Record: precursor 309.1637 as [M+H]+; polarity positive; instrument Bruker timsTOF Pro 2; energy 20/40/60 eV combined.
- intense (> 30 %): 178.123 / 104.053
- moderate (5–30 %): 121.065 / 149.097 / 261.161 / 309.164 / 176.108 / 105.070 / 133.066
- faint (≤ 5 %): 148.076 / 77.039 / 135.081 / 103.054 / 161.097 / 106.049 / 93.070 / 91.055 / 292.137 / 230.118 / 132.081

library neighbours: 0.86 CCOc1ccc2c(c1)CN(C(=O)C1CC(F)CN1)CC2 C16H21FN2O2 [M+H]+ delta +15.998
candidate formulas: C16H24N2O2S (+1.9 ppm), C14H29O3PS (-3.5 ppm), C12H24N2O7 (-6.3 ppm), C16H21FN2O3 (+9.1 ppm); 28 CHNOPSFCl formulas within 10 ppm
formula: C16H24N2O2S
fragments: 178.123 C11H16NO+, 121.065 C8H9O+, 104.053 C4H10NS+
groups: amide, primary amine, thioether, benzene ring
smiles: CCOc1ccc2c(c1)CN(C(=O)C(N)CCSC)CC2
